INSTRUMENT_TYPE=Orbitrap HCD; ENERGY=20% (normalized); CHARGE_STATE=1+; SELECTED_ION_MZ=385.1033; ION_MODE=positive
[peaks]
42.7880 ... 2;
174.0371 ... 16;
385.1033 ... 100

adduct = [M+H]+
neutral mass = 384.0966
candidate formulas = C11H17F5N2O7 (+1.1 ppm), C20H20N2O2S2 (-1.6 ppm), C14H25ClF4OS2 (-2.9 ppm); 87 CHNOPSFCl formulas within 5 ppm
formula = C20H20N2O2S2
smiles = O=S(=O)(NCc1cccnc1-c1cccs1)c1ccc2c(c1)CCCC2
